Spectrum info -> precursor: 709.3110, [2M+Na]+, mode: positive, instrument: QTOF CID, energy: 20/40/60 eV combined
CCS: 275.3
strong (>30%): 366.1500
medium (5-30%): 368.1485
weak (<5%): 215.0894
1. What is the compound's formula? C20H25NO2S
2. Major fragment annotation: 366.1500 C20H25NNaO2S+
